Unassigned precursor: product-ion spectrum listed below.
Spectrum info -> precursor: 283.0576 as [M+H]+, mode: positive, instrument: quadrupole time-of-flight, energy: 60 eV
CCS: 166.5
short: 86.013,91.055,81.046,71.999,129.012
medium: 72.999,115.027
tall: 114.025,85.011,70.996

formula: C12H14N2O2S2
groups: benzene ring
smiles: Cc1ccc(S(=O)(=O)Cc2snnc2C)cc1C
name: 5-[(3,4-dimethylbenzenesulfonyl)methyl]-4-methyl-1,2,3-thiadiazole
